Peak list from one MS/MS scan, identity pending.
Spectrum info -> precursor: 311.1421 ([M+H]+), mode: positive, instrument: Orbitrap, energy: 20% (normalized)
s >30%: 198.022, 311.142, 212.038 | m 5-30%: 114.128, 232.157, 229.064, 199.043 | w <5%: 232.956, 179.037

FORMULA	C15H22N2O3S
SMILES	CC(C(=O)N(C)C1CCCCC1)S(=O)(=O)c1ccccn1
